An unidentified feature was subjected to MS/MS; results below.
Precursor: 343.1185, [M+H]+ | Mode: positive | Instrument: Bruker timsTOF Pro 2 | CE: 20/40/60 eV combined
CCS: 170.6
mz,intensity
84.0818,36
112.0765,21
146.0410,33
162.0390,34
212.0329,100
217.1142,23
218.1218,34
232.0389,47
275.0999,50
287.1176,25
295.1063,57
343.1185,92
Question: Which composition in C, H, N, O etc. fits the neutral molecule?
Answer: C15H14F4N4O
Question: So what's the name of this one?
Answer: 1-[1-(4-fluorophenyl)-5-(trifluoromethyl)-1H-1,2,3-triazole-4-carbonyl]piperidine
Question: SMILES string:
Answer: O=C(c1nnn(-c2ccc(F)cc2)c1C(F)(F)F)N1CCCCC1
